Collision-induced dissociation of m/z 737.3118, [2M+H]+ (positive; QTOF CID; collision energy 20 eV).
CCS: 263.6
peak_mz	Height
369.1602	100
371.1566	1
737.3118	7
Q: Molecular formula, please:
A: C16H24N4O4S
